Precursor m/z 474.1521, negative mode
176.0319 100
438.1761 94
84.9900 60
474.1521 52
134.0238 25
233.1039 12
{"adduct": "[M+Cl]-", "neutral_mass": "439.1831", "formula": "C20H24F3N5O3", "groups": "amide; tertiary amine; benzene ring; piperidine; trifluoromethyl", "smiles": "Cn1nc(C2CCN(CC(=O)Nc3ccc(OC(F)(F)F)cc3)CC2)n(C2CC2)c1=O", "instrument": "Orbitrap ID-X", "collision_energy": "NCE 15/20/60 merged"}
